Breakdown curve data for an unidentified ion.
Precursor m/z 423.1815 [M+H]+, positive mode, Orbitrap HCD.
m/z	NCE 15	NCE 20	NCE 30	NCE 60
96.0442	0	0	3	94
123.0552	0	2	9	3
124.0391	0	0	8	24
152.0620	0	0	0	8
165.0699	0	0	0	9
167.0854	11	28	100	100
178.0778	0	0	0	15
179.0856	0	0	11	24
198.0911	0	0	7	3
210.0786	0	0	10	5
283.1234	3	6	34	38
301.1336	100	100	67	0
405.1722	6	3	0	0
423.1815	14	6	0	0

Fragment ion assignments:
301.1336 C20H17N2O+, 283.1234 C20H15N2+, 179.0856 C14H11+, 178.0778 C14H10+
Molecular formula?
C26H22N4O2
What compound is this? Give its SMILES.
O=C(NC(c1ccccc1)C(NC(=O)c1ccccn1)c1ccccc1)c1ccccn1
